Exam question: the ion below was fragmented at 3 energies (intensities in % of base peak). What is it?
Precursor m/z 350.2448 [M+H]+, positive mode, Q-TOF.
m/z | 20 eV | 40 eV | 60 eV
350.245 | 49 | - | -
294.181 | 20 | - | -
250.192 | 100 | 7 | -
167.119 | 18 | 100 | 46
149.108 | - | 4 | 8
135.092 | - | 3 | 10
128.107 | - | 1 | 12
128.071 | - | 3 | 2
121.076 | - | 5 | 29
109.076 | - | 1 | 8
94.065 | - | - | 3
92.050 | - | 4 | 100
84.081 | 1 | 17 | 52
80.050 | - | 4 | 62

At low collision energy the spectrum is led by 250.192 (C14H24N3O+); at high energy, 92.050 (C6H6N+) takes over.
1. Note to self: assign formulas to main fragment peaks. 294.181 C15H24N3O3+, 250.192 C14H24N3O+, 167.119 C9H15N2O+, 135.092 C8H11N2+, 128.107 C7H14NO+, 121.076 C7H9N2+, 92.050 C6H6N+, 84.081 C5H10N+
2. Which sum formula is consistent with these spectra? C19H31N3O3
3. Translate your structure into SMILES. C1(N(CCCO)Cc2ccccn2)CCN(C(=O)OC(C)(C)C)CC1
